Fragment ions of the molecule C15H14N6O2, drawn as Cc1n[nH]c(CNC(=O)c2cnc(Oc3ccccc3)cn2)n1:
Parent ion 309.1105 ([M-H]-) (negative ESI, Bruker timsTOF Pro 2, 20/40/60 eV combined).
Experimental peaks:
(309.1106,100) = C15H13N6O2- | (214.0623,89) = C11H8N3O2- | (137.0472,9) = C5H5N4O- | (112.0518,6) = C4H6N3O- | (93.0344,6) = C6H5O-
(82.0411,2) = C3H4N3-
CCS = 186.9
